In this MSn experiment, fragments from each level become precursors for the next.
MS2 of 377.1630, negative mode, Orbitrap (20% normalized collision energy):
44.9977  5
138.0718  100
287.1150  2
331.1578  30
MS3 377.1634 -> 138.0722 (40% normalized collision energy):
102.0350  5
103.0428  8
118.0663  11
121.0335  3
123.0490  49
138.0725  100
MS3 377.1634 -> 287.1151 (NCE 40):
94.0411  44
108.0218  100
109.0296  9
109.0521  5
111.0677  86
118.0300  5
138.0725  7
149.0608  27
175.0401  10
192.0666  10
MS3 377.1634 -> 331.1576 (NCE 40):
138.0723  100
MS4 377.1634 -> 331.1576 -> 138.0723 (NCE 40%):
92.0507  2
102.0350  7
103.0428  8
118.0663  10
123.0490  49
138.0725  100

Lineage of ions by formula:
C18H22FN4O4- -(C10H13N3O4)-> C8H9FN-
C18H22FN4O4- -(CH2O2)-> C17H20FN4O2- -(C9H11N3O2)-> C8H9FN-
Question: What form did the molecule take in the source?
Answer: [M+HCOO]-
Question: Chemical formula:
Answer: C17H21FN4O2
Question: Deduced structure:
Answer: CCc1ccc(NC(=O)Nc2cnn(CC3CCCO3)c2)cc1F
